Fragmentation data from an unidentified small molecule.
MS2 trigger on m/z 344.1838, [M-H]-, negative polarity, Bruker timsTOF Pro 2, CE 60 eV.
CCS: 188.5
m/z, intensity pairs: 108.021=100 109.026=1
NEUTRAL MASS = 345.1913
FRAGMENTS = 108.021 C4H2N3O-
FORMULA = C16H23N7O2
GROUPS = amide; tertiary amine; morpholine; pyrazole
SMILES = O=C(CN1CCOCC1)Nc1cnn(Cc2nnc3n2CCCC3)c1
